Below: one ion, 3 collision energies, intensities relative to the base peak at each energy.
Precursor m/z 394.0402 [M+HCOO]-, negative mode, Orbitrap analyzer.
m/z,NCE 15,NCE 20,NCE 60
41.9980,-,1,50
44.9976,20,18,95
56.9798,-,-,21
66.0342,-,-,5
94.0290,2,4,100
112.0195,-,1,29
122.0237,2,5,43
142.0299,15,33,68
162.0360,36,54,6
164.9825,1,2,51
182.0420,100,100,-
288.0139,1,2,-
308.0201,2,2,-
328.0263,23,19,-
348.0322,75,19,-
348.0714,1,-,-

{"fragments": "41.9980 CNO-", "formula": "C14H14F3NO2S2", "smiles": "N(CC(O)c1ccc(-c2ccsc2)s1)C(=O)CCC(F)(F)F"}
